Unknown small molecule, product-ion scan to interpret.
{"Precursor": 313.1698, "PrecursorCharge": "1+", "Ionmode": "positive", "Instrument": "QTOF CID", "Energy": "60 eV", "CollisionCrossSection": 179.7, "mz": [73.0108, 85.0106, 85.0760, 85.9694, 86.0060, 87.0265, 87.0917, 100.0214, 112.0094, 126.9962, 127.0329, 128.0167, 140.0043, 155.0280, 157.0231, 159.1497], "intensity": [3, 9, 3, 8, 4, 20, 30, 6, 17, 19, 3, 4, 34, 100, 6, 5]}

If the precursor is [M+H]+, then M = 313.1698 - 1.0073 = 312.1625 Da.
Note: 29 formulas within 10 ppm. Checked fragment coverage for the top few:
C14H24N4O2S +1.7 ppm, 98%
C13H26ClFN2O3 +3.0 ppm, 71%
C9H25ClN8S +4.4 ppm, 77%
C12H23F3N4S +9.5 ppm, 35%
Since C14H24N4O2S explains more fragment intensity than any rival, it was chosen (+1.7 ppm, RDBE 5).
Fragments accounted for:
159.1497 C8H19N2O+, loss of C6H6N2OS
155.0280 C6H7N2OS+, loss of C8H18N2O
140.0043 C5H4N2OS+, loss of C9H21N2O
127.0329 C5H7N2S+, loss of C9H18N2O2
126.9962 C4H3N2OS+, loss of C10H22N2O
112.0094 C4H4N2S+, loss of C10H21N2O2
100.0214 C4H6NS+, loss of C10H19N3O2
87.0917 C4H11N2+, loss of C10H14N2O2S
86.0060 C3H4NS+, loss of C11H21N3O2
Substructures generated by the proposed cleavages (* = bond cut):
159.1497 *N1CCN(C(CC)CO)CC1
155.0280 *C(=O)Nc1ncc(CC)s1
140.0043 *Cc1cnc(NC(*)=O)s1
127.0329 *Nc1ncc(CC)s1
Assigned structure CCc1cnc(NC(=O)N2CCN(C(CC)CO)CC2)s1; molecular formula C14H24N4O2S.
